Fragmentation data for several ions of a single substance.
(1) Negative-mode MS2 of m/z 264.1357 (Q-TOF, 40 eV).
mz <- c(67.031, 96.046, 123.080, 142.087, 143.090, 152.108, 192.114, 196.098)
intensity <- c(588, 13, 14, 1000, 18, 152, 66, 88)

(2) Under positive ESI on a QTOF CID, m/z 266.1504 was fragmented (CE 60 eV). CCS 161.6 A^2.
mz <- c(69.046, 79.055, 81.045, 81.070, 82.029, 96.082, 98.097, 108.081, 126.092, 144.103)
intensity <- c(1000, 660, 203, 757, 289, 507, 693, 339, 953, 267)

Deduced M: 265.1430 from 264.1357 as [M-H]-; 265.1431 from 266.1504 as [M+H]+.
Formula: C13H19N3O3
Fragments: from the [M-H]- precursor, 196.098 C10H14NO3-; 192.114 C10H14N3O-; 152.108 C9H14NO-; 142.087 C7H12NO2-; 67.031 C3H3N2-
Smiles: CC1CC(C(=O)O)CCN1C(=O)CCn1cccn1
